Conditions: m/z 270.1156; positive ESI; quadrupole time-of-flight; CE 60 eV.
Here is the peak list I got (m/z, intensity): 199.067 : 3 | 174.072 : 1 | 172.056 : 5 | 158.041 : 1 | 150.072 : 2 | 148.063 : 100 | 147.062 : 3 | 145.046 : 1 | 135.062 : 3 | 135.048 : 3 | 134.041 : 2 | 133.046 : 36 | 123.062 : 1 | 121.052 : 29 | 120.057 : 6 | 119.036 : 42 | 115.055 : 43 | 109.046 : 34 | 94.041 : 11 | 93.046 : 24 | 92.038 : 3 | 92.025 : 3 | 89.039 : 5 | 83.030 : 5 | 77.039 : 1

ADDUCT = [M+H]+
FORMULA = C14H12FN5
SMILES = Fc1cccc2c1CN(c1ncnc3[nH]ncc13)CC2
NAME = 8-fluoro-2-{1H-pyrazolo[3,4-d]pyrimidin-4-yl}-1,2,3,4-tetrahydroisoquinoline
